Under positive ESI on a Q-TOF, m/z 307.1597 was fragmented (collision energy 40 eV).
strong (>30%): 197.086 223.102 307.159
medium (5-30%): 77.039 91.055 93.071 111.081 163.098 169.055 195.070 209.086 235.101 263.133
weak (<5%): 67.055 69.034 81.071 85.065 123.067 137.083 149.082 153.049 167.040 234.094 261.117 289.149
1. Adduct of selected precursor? [M+H]+
2. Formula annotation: C15H22N4OS
3. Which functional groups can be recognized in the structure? aniline nitrogen, thioether, pyrimidine
4. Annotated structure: c1nc(NC2CC3OCCCC23)cc(N2CCSCC2)n1
